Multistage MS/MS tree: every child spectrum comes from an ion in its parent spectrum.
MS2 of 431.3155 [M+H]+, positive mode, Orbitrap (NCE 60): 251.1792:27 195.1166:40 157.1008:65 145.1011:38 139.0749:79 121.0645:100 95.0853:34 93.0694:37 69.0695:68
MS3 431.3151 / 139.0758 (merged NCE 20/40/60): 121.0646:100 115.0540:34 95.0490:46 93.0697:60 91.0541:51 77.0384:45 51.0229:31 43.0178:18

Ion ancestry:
C27H43O4+, minus C19H32O2 gives C8H11O2+
- Which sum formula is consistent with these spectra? C27H42O4
- Likely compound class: Lipids and lipid-like molecules > Prenol lipids
- Proper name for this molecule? (25RS)-Ruscogenin
- Give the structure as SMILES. CC1CCC2(OC1)OC1CC3C4CC=C5CC(O)CC(O)C5(C)C4CCC3(C)C1C2C
- Usual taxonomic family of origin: Asparagaceae
